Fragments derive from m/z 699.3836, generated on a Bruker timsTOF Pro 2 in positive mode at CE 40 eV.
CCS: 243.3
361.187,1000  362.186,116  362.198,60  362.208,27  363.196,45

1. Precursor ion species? [2M+Na]+
2. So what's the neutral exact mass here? 338.1967
3. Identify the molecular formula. C17H22N8
4. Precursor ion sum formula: C34H44N16Na+
